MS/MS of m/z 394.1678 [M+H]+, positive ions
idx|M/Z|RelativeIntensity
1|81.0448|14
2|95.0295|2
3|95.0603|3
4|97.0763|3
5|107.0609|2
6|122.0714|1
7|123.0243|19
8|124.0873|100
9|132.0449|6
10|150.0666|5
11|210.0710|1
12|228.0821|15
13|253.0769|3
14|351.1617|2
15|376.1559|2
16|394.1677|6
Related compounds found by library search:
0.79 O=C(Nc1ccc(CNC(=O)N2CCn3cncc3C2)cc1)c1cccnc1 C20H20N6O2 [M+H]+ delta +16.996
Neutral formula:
C21H20FN5O2
Proposed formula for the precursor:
C21H21FN5O2+
Present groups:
amide; urea; benzene ring; imidazole; aryl fluoride
Best-matching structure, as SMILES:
O=C(Nc1cccc(CNC(=O)N2CCn3cncc3C2)c1)c1cccc(F)c1
Name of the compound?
N-{[3-(3-fluorobenzamido)phenyl]methyl}-5H,6H,7H,8H-imidazo[1,5-a]pyrazine-7-carboxamide
Which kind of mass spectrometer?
Bruker timsTOF Pro 2
Which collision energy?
40 eV
CCS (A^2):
188.9
